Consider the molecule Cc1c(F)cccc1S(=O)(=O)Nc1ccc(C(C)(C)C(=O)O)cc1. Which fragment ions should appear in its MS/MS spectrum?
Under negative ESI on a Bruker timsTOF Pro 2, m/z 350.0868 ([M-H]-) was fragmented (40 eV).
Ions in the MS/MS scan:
(264.0502,100) = C13H11FNO2S-
(173.0082,27) = C7H6FO2S-
(200.0883,25)
(304.0811,23) = C16H15FNO2S-
(109.0462,11) = C7H6F-
(123.0614,11)
(350.0877,9) = C17H17FNO4S-
(106.0667,9)
(154.9985,8) = C7H4FOS-
(335.0639,6) = C16H14FNO4S-
(240.1191,6)
(290.0652,5) = C15H13FNO2S-
(291.0727,4)
(141.9896,3) = C6H3FOS-
(177.0791,2) = C10H11NO2-
(171.9995,2) = C7H5FO2S-
(306.0965,2) = C16H17FNO2S-
